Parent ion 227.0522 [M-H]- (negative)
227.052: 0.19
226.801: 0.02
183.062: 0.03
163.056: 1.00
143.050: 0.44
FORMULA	C11H10F2O3
FRAGMENTS	183.062 C10H9F2O-, 163.056 C10H8FO-, 143.050 C10H7O-
NEUTRAL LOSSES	CO2 (carbon dioxide) to 183.062
RDBE	6
GROUPS	carboxylic acid; benzene ring
SMILES	O=C(O)C1Cc2ccccc2OC1C(F)F
INSTRUMENT	Orbitrap ID-X
COLLISION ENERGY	15% (normalized)
